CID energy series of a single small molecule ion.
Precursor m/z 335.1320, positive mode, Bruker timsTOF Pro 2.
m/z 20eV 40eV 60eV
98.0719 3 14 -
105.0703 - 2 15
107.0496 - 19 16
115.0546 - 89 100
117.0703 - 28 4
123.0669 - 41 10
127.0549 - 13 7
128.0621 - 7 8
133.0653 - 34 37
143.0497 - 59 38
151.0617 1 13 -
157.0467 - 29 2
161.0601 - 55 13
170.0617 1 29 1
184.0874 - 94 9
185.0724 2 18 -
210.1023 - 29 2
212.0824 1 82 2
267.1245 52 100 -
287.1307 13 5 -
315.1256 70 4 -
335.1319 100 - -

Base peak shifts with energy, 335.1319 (C16H17F2N4O2+) first, then 115.0546 (C9H7+) at the top of the ramp.
How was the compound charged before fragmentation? [M+H]+. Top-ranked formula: C16H16F2N4O2. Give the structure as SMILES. c1cc(OC(F)F)ccc1C1CC1C(=O)N1CCn2ncnc2C1.
